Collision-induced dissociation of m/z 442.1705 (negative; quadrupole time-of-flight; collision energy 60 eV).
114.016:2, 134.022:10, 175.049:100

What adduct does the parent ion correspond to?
[M+HCOO]-
Write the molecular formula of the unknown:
C18H22F3N5O2
Identify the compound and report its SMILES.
Cc1cc(C(F)(F)F)cc(NCC2CC(c3nnc4n3CCOC4)CC2O)n1
